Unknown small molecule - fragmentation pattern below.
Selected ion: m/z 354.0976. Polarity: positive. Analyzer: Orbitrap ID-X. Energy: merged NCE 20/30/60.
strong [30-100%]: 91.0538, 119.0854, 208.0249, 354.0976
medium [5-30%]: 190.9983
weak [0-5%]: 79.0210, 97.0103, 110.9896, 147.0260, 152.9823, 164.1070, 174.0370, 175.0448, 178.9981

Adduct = [M+H-H2O]+
Formula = C20H21NO2S2
Smiles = CCC(C(=O)NCc1ccc(C(O)c2ccsc2)s1)c1ccccc1
